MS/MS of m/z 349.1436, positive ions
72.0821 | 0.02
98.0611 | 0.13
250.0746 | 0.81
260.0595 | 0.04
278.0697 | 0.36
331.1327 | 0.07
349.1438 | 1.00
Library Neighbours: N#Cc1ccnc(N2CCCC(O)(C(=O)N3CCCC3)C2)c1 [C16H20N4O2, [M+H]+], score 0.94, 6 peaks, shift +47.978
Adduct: [M+H]+
Neutral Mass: 348.1353
Candidate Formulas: C17H21ClN4O2 (+2.9 ppm), C13H26ClFO7 (+3.5 ppm), C14H25ClN4O2S (-6.8 ppm), C18H16N6O2 (+8.2 ppm), C12H23F3N2O4S (+9.4 ppm); 82 CHNOPSFCl formulas within 10 ppm
Formula: C17H21ClN4O2
Fragments: 331.1327 C17H20ClN4O+, 278.0697 C13H13ClN3O2+, 260.0595 C13H11ClN3O+, 250.0746 C12H13ClN3O+, 98.0611 C5H8NO+
Smiles: Cc1c(Cl)cnc(N2CCCC(O)(C(=O)N3CCCC3)C2)c1C#N
Name: 5-chloro-2-[3-hydroxy-3-(pyrrolidine-1-carbonyl)piperidin-1-yl]-4-methylpyridine-3-carbonitrile
Instrument: Bruker timsTOF Pro 2
Collision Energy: 20 eV
Ccs: 181.1
